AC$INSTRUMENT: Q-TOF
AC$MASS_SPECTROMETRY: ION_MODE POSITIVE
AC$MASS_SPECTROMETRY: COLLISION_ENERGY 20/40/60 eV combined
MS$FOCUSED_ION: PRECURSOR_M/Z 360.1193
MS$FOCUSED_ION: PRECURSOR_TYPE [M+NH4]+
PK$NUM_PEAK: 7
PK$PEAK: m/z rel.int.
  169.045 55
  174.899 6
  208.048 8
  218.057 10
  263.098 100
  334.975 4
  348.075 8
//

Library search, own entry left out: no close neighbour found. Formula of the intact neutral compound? C15H16F2N2O3S. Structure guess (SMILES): CC(F)(F)c1ccc(-c2nc(C3(S(C)(=O)=O)CCC3)no2)cc1.
